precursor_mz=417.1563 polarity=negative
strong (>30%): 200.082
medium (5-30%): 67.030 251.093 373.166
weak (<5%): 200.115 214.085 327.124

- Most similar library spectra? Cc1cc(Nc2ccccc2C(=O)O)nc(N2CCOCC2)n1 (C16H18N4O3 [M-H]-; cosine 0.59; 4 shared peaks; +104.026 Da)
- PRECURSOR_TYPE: [M-H]-
- Possible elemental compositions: C19H26F3N2O3P (+0.6 ppm), C23H22N4O4 (-1.3 ppm), C9H24F5N8O3P (+1.6 ppm), C12H24F2N6O8 (+2.9 ppm); 77 CHNOPSFCl formulas within 5 ppm
- Write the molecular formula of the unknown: C23H22N4O4
- Assign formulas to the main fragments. 373.166 C22H21N4O2-, 251.093 C14H11N4O-, 67.030 C3H3N2-
- Resolved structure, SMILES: CCOc1ccccc1C1C=C(C(=O)O)Nc2c(C(=O)Nc3cccc(C)c3)cnn21
- MS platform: Orbitrap ID-X
- Collision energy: NCE 30
